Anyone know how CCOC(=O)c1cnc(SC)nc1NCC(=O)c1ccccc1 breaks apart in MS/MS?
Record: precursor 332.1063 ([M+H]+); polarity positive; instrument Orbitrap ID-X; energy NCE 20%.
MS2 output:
242.075;41 = C13H12N3S+|286.065;60 = C14H12N3O2S+|304.075;185 = C14H14N3O3S+|332.106;1000 = C16H18N3O3S+
